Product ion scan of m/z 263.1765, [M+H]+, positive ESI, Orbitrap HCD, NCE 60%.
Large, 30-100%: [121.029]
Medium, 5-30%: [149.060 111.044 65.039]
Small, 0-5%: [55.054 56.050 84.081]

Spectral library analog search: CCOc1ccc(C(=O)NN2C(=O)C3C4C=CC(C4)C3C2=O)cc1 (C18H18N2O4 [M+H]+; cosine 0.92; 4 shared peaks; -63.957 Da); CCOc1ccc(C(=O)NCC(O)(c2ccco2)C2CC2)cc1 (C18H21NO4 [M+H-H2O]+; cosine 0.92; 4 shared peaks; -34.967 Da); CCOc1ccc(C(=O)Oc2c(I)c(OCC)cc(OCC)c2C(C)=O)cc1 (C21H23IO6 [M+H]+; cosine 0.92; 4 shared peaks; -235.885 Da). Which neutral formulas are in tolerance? C12H23FN2O3 (-0.2 ppm), C8H22N8S (+1.6 ppm), C13H27O3P (-2.1 ppm), C15H22N2O2 (+4.2 ppm); 5 CHNOPSFCl formulas within 5 ppm. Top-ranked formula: C15H22N2O2. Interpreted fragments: 149.060 C9H9O2+; 121.029 C7H5O2+; 65.039 C5H5+; 55.054 C4H7+. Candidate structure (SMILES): CCOc1ccc(C(=O)N(C)C2CCNCC2)cc1.
